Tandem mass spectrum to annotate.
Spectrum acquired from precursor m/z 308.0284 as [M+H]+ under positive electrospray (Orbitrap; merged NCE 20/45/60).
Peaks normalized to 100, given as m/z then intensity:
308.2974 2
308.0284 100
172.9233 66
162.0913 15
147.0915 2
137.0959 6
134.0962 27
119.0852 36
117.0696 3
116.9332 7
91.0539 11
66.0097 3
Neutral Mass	307.0208
Precursor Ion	C14H15BrNO2+
Fragments	172.9233 C5H2BrO2+, 134.0962 C9H12N+, 119.0852 C9H11+
Formula	C14H14BrNO2
Rdbe	8
Groups	amide, benzene ring, furan, aryl bromide
Smiles	Cc1cc(C)c(NC(=O)c2ccc(Br)o2)c(C)c1
Name	5-bromo-N-mesityl-2-furamide
